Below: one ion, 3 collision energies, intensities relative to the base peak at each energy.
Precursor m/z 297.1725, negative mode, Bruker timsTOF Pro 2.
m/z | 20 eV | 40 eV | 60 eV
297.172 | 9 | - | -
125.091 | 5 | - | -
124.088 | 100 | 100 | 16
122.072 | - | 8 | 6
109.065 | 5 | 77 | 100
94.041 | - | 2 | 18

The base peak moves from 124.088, C6H10N3-, at the lowest energy to 109.065, C7H9O-, at the highest.
How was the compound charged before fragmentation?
[M-H-H2O]-
Peak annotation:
124.088 C6H10N3-, 109.065 C7H9O-
Which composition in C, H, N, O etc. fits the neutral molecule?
C17H24N4O2
Give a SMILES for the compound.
CCc1noc(C)c1C(=O)N1CCCCC1Cn1cc(C)cn1
